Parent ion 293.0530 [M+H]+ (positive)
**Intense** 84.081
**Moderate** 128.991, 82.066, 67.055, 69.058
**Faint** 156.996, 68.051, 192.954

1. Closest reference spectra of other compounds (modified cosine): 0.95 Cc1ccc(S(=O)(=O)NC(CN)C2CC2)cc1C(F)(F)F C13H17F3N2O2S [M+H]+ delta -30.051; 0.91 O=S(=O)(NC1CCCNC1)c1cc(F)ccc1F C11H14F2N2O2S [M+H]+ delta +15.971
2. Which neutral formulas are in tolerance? C10H13ClN2O6 (-1.7 ppm), C9H8ClF3N6 (+2.1 ppm), C11H14ClFN2O2S (+3.0 ppm), C7H4F4N8O (+4.5 ppm), C12H15ClFO3P (+8.9 ppm); 68 CHNOPSFCl formulas within 10 ppm
3. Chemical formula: C11H14ClFN2O2S
4. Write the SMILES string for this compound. NCC(NS(=O)(=O)c1cc(F)ccc1Cl)C1CC1
5. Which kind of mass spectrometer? Bruker timsTOF Pro 2
6. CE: 40 eV
7. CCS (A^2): 162.4
